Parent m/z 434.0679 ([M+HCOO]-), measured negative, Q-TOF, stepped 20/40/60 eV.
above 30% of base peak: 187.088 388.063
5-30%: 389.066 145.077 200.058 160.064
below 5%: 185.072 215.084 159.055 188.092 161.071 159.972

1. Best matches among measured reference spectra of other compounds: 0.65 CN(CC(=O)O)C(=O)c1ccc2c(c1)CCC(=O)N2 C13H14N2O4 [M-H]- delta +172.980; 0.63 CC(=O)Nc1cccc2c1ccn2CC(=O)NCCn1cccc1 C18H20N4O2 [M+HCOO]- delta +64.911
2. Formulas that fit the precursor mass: C19H17Cl2N3O2 (-0.2 ppm), C12H18F3N3O4S2 (+1.6 ppm), C25H12ClN3 (-5.9 ppm); 174 CHNOPSFCl formulas within 10 ppm
3. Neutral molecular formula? C19H17Cl2N3O2
4. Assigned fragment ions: 388.063 C19H16Cl2N3O2-; 187.088 C11H11N2O-; 145.077 C9H9N2-
5. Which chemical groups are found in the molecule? lactam; aniline nitrogen; benzene ring; aryl chloride
6. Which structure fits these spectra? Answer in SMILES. O=C1CCc2ccc(NC3CCN(c4ccc(Cl)c(Cl)c4)C3=O)cc2N1
